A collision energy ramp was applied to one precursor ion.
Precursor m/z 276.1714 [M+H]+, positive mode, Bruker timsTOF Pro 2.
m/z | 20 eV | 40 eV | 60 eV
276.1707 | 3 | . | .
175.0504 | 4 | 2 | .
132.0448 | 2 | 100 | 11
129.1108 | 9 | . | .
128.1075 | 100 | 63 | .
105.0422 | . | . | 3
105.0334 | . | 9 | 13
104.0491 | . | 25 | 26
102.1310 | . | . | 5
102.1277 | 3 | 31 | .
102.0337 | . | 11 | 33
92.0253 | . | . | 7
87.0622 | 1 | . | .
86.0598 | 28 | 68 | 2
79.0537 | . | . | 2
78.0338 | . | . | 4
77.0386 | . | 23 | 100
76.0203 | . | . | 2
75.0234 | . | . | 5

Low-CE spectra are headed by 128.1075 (C7H14NO+); high-CE spectra are headed by 77.0386 (C6H5+).
Which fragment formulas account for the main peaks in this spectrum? 132.0448 C8H6NO+, 128.1075 C7H14NO+, 104.0491 C7H6N+, 102.1277 C6H16N+, 102.0337 C7H4N+, 86.0598 C4H8NO+, 77.0386 C6H5+. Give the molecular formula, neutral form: C15H21N3O2. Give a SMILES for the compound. n1oc2ccccc2c1CNC(=O)N(CCC)CCC.
